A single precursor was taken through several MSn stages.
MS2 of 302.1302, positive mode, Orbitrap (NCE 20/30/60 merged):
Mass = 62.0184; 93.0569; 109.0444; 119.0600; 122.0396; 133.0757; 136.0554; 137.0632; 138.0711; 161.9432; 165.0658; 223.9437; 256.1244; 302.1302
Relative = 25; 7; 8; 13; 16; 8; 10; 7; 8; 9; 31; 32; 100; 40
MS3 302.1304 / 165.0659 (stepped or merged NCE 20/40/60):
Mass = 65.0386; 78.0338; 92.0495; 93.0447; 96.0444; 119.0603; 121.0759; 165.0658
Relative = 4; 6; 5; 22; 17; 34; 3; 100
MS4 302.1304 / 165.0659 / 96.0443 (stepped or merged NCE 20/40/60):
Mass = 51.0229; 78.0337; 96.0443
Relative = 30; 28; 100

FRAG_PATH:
C16H17FN3O2+, minus C8H8FN gives C8H9N2O2+, minus C3H3NO gives C5H6NO+
- What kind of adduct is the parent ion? [M+H]+
- Formula: C16H16FN3O2
- Any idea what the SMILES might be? O=C(O)c1cccc(N2CCN(c3ccc(F)cc3)CC2)n1
